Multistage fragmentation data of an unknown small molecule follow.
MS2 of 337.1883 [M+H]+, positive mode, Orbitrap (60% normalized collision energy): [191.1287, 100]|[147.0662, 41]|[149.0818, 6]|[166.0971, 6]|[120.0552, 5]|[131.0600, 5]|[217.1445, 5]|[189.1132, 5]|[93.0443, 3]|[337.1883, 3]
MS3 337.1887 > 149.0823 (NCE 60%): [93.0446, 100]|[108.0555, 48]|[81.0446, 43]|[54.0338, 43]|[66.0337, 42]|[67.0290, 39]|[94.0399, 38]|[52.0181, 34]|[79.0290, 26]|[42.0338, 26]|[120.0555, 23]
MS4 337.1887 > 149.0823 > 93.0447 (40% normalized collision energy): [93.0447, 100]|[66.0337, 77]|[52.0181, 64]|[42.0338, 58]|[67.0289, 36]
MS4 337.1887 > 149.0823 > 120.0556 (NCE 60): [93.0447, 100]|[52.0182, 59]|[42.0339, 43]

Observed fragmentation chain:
C17H21N8+ -(C10H12N4)-> C7H9N4+ -(C2H4N2)-> C5H5N2+
C17H21N8+ -(C10H12N4)-> C7H9N4+ -(CH3N)-> C6H6N3+
formula: C17H20N8
smiles: N#Cc1nccnc1N1CCN(c2nccc(N3CCCC3)n2)CC1
name: 3-{4-[4-(pyrrolidin-1-yl)pyrimidin-2-yl]piperazin-1-yl}pyrazine-2-carbonitrile
